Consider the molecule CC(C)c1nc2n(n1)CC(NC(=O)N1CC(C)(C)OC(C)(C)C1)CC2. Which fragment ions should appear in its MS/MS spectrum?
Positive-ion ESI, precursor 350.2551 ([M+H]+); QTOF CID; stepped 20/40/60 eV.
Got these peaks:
                  m/z    Relative intensity                 label
-----------------------------------------------------------------
             125.0953                     4               C8H13O+
             126.1281                     7               C8H16N+
             164.1191                     9              C9H14N3+
             191.0940                     6             C9H11N4O+
             192.1013                     5            C11H14NO2+
             207.1254                   100            C10H15N4O+
             332.2452                     7            C18H30N5O+
             350.2570                    96           C18H32N5O2+
